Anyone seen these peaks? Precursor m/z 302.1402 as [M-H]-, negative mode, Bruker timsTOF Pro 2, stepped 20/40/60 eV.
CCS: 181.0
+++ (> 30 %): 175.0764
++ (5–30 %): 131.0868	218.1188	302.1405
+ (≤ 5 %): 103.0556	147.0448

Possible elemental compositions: C9H23ClFN5O3 (+0.4 ppm), C17H21NO4 (+1.4 ppm), C15H26FNS2 (-5.3 ppm), C15H18FN5O (-6.8 ppm); 23 CHNOPSFCl formulas within 10 ppm. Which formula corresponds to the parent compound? C17H21NO4. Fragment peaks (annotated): 218.1188 C13H16NO2-; 175.0764 C11H11O2-; 147.0448 C9H7O2-; 131.0868 C10H11-; 103.0556 C8H7-. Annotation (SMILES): O=C(O)CC1CN(C(=O)c2ccc(C3CCC3)cc2)CCO1.
